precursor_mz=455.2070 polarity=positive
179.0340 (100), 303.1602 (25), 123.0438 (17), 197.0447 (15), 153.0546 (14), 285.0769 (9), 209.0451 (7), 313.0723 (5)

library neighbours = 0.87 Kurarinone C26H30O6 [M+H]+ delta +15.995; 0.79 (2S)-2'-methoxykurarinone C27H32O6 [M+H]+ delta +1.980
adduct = [M+H]+
formula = C26H30O7
instrument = Orbitrap ID-X
collision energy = NCE 30
